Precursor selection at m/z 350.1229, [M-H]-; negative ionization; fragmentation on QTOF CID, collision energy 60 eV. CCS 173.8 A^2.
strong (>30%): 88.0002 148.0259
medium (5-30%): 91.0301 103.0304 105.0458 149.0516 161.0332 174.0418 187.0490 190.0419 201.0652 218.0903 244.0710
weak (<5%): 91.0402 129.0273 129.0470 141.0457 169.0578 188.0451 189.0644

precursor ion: C16H15F3N5O-
formula: C16H16F3N5O
groups: amide, nitrile, piperidine, imidazole, trifluoromethyl
smiles: Cn1cc(C#N)cc1C(=O)N1CCCC(c2ncc(C(F)(F)F)[nH]2)C1
